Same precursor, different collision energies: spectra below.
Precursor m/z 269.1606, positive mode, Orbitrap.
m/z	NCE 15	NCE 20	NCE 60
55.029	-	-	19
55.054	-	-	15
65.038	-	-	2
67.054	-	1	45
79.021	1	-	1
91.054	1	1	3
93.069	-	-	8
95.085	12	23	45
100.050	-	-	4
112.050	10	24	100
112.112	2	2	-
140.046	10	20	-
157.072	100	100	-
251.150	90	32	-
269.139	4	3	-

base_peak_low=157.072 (C5H9N4O2+); base_peak_high=112.050 (C4H6N3O+)
{"adduct": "[M+H]+", "fragments": "251.150 C12H19N4O2+, 157.072 C5H9N4O2+, 140.046 C5H6N3O2+, 112.050 C4H6N3O+, 95.085 C7H11+, 67.054 C5H7+, 55.054 C4H7+", "formula": "C12H20N4O3", "smiles": "C1CCCC(O)(CNC(=O)Cn2ncn(C)c2=O)C1"}
